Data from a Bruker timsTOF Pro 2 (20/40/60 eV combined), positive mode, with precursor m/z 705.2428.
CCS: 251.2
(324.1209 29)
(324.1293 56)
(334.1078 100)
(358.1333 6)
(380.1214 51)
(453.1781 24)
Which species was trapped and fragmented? [2M+Na]+. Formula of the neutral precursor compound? C19H19NO5. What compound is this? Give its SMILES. COc1ccccc1Oc1ccc(NC(=O)C2(C(=O)O)CC2C)cc1.
